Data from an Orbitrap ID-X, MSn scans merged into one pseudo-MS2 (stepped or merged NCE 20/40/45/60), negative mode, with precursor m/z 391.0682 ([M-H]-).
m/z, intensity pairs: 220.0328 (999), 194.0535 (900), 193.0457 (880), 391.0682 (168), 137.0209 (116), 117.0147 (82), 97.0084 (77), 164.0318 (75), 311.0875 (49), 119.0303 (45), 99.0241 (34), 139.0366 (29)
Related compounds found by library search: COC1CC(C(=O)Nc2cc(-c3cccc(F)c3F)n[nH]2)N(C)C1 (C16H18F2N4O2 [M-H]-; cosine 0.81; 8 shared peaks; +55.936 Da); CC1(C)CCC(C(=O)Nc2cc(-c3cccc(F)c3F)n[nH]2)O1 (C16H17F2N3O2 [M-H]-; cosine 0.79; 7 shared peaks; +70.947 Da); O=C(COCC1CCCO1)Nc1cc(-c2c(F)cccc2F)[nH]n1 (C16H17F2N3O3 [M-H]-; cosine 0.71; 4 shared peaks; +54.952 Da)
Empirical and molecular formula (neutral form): C17H14F2N4O3S
Which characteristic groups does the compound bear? amide; sulfonamide; benzene ring; pyrazole; aryl fluoride
Best-matching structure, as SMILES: NS(=O)(=O)Cc1ccc(C(=O)Nc2cc(-c3cc(F)cc(F)c3)[nH]n2)cc1
